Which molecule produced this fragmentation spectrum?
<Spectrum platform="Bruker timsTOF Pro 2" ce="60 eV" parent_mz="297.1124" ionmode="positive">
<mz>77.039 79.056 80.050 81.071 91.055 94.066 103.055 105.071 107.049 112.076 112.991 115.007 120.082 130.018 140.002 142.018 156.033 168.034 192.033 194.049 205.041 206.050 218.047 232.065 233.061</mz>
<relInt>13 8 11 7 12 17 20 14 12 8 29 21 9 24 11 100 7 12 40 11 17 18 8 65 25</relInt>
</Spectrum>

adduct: [M+H]+
formula: C13H17ClN4O2
smiles: n1cc(Cl)cnc1N1CCC2(CC1)CC(O)CNC2=O
